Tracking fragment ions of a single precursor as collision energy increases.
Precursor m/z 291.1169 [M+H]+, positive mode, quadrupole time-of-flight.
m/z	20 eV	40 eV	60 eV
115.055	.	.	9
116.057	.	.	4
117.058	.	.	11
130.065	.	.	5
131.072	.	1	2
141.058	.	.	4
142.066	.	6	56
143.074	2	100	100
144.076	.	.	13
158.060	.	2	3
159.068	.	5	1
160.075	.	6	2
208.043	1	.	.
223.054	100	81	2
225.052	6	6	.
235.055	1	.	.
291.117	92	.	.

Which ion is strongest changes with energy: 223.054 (C10H11N2O2S+) at the low end, 143.074 (C10H9N+) at the high end.
1. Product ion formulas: 223.054 C10H11N2O2S+; 143.074 C10H9N+; 142.066 C10H8N+
2. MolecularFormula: C15H18N2O2S
3. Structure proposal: Cc1ccc(S(=O)(=O)NC(C)C2CC2)c2cccnc12
4. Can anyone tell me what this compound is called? N-(1-cyclopropylethyl)-8-methylquinoline-5-sulfonamide
